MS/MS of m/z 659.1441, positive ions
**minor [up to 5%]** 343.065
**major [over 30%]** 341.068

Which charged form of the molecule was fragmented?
[2M+Na]+
Anyone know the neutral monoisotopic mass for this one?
318.0771
Neutral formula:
C16H15ClN2O3
Instrument:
Bruker timsTOF Pro 2
CE:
20 eV
Collision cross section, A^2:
239.4
